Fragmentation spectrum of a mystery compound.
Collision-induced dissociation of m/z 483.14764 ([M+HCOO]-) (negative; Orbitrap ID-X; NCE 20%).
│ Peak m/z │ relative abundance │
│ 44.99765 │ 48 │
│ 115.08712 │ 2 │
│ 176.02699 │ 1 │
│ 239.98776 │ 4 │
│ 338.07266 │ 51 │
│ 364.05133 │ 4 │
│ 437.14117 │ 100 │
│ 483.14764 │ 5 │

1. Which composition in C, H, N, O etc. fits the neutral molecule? C20H27ClN4O3S
2. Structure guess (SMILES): CC1=C(c2ccc(Cl)cc2)S(=O)(=O)N=C1N1CCC(NC(=O)NC(C)(C)C)CC1
3. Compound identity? 1-{1-[5-(4-CHLOROPHENYL)-4-METHYL-1,1-DIOXIDO-3-ISOTHIAZOLYL]-4-PIPERIDINYL}-3-(2-METHYL-2-PROPANYL)UREA
